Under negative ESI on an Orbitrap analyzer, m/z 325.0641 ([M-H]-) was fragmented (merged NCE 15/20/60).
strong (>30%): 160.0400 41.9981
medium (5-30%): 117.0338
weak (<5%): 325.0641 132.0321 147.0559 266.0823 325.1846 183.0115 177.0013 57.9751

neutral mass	326.0725
precursor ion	C17H13N2O3S-
formula	C17H14N2O3S
smiles	COc1cccc(NC(=S)NC(=O)c2cc3ccccc3o2)c1
name	N-[(3-methoxyphenyl)carbamothioyl]-1-benzofuran-2-carboxamide
